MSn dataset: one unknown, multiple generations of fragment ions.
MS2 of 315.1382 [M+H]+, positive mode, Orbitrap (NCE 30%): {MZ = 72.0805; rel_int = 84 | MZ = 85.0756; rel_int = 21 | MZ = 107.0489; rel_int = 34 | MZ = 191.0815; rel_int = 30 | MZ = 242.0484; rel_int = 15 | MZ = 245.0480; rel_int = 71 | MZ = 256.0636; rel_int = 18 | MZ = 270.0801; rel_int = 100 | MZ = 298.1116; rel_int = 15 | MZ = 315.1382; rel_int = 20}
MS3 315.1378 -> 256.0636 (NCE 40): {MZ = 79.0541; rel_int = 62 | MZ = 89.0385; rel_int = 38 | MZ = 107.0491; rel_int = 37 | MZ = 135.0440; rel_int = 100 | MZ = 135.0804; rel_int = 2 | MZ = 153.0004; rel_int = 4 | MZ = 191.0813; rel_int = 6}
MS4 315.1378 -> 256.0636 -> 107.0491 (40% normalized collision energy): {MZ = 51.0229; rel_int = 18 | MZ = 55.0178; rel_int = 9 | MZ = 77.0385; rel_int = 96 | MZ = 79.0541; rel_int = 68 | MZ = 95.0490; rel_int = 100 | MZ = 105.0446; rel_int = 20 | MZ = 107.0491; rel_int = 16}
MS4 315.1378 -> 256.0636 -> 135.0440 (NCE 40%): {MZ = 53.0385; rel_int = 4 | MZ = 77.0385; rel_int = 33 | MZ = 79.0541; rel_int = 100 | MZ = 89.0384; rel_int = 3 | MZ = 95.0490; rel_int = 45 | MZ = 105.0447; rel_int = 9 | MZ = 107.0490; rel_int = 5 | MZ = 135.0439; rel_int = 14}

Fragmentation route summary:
C14H23N2O4S+ -(C3H9N)-> C11H14NO4S+ -(C4H7NO3S)-> C7H7O+
C14H23N2O4S+ -(C3H9N)-> C11H14NO4S+ -(C3H7NO2S)-> C8H7O2+
Formula	C14H22N2O4S
Smiles	CCOC(=O)Cc1cccc(S(=O)(=O)NC(C)CCN)c1
